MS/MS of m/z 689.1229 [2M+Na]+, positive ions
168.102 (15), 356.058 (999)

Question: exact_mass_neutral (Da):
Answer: 333.0671
Question: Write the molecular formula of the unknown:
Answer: C16H15NO5S
Question: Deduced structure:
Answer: COc1csc(C(=O)NC(C(=O)O)c2ccc3c(c2)CCO3)c1
Question: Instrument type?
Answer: Bruker timsTOF Pro 2
Question: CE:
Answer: 20 eV
Question: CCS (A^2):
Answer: 259.9
